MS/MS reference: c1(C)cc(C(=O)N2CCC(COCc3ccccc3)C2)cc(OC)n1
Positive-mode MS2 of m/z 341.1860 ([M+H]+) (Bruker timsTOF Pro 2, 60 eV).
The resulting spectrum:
**LARGE (30-100%)** 91.0549 [C7H7+], 123.0687 [C7H9NO+], 127.0549 [C10H7+], 179.0822 [C9H11N2O2+]
**MEDIUM (5-30%)** 80.0505 [C5H6N+], 92.0524, 105.0705 [C8H9+], 108.0449 [C6H6NO+], 109.0527 [C6H7NO+], 136.0398 [C7H6NO2+], 141.0707 [C11H9+], 167.0737, 181.0896, 182.0966, 205.0978 [C11H13N2O2+], 219.1131 [C12H15N2O2+], 249.1263
**SMALL (0-5%)** 120.0451 [C7H6NO+], 137.0472 [C7H7NO2+], 149.0716 [C8H9N2O+]
Ion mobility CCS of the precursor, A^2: 180.0
